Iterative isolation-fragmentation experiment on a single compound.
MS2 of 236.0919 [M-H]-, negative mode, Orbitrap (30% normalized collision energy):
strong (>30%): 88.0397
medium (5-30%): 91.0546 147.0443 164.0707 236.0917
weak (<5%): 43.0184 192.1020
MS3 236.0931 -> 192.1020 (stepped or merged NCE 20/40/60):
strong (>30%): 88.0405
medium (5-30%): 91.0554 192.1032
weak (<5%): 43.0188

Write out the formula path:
C12H14NO4- -(CO2)-> C11H14NO2-
1. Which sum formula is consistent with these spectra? C12H15NO4
2. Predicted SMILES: c1ccc(CC(NC(=O)C(C)O)C(=O)O)cc1
3. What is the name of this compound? N-lactoyl-phenylalanine
4. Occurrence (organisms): Mus musculus, Homo sapiens, among others
